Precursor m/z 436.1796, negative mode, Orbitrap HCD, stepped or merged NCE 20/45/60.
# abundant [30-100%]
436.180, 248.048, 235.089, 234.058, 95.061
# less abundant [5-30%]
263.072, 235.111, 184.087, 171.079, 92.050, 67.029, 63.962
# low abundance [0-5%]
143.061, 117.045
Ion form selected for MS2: [M-H]-
Candidate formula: C23H27N5O2S
Compound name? 1-ETHYL-N-{3-[2-(1-PROPYL-1H-1,3-BENZODIAZOL-2-YL)ETHYL]PHENYL}-1H-PYRAZOLE-4-SULFONAMIDE
Annotated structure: CCCn1c(CCc2cccc(NS(=O)(=O)c3cnn(CC)c3)c2)nc2ccccc21
